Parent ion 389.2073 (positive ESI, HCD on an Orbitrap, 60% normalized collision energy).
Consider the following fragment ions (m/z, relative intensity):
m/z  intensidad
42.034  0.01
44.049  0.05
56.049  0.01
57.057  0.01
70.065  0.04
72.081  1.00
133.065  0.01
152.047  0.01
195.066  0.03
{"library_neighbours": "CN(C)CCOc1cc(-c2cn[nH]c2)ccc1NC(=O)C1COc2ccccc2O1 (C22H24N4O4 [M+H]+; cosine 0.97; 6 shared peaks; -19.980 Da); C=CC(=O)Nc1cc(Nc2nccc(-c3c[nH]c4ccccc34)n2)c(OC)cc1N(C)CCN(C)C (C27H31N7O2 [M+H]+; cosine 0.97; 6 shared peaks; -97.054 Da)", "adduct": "[M+H]+", "candidate_formulas": "C21H28N2O5 (+0.5 ppm), C14H25F5N6O (-2.5 ppm), C15H29N6O4P (+3.2 ppm), C24H27F3O (-3.5 ppm); 38 CHNOPSFCl formulas within 5 ppm", "formula": "C21H28N2O5", "class": "Benzoic acids and derivatives", "groups": "amide; methoxy; tertiary amine; benzene ring", "smiles": "COc1cc(C(=O)NCc2ccc(OCCN(C)C)cc2)cc(OC)c1OC", "name": "trimethobenzamide"}
